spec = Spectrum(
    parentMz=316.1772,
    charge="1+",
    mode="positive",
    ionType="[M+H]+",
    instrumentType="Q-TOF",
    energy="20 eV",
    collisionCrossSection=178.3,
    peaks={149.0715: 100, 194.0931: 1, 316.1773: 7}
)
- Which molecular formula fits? C16H21N5O2
- Number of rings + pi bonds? 9
- Elucidated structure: Cc1noc(C2CCN(C(=O)c3cnn4c3CCCC4)CC2)n1
